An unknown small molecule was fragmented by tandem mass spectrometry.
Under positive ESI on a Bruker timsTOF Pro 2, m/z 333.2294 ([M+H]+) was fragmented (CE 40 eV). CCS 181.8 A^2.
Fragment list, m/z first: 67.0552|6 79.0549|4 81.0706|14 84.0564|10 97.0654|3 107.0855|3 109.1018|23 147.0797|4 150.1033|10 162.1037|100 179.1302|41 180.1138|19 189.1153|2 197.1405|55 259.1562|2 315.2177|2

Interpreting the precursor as [M+H]+ gives M = 333.2294 - 1.0073, i.e. 332.2221 Da.
14 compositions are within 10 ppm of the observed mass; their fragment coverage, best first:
C18H28N4O2 +2.7 ppm, 100%
C15H29FN4O3 -0.7 ppm, 99%
C16H33N2O3P -2.3 ppm, 99%
The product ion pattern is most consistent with C18H28N4O2 (mass error +2.7 ppm, RDBE 7).
Consistent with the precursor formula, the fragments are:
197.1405 C9H17N4O+, loss of C9H12O
180.1138 C9H14N3O+, loss of C9H15NO
179.1302 C9H15N4+, loss of C9H14O2
162.1037 C9H12N3+, loss of C9H17NO2
150.1033 C8H12N3+, loss of C10H17NO2
109.1018 C8H13+, loss of C10H16N4O2
81.0706 C6H9+, loss of C12H20N4O2
Annotated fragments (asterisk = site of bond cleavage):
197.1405 *NCC1CC(c2nncn2C)CC1O
180.1138 *CC1CC(c2nncn2C)CC1O
179.1302 *NCC1CC(c2nncn2C)CC1*
162.1037 *CC1CC(c2nncn2C)CC1*
These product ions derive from Cn1cnnc1C1CC(O)C(CNC(=O)C2(C3CCC3)CCC2)C1, molecular formula C18H28N4O2.
